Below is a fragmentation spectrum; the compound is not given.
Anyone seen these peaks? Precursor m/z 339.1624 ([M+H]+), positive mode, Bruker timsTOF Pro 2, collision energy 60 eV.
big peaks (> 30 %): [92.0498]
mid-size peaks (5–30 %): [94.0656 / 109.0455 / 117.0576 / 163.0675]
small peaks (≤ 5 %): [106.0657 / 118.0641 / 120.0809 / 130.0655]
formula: C19H19FN4O
smiles: Cc1cc(-c2noc(CN(Cc3cccnc3)C3CC3)n2)ccc1F
